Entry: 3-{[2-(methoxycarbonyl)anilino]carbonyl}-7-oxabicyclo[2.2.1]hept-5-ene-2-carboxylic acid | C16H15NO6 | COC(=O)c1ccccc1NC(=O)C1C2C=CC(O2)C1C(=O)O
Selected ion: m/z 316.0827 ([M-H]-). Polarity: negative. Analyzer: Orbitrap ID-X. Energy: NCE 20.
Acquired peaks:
over 30%	150.0552 [C8H8NO2-],248.0553 [C12H10NO5-]
5 to 30%	137.0236 [C7H5O3-],165.0184 [C8H5O4-],204.0655 [C11H10NO3-],216.0293 [C11H6NO4-]
up to 5%	93.0339 [C6H5O-],96.9924 [C4HO3-]
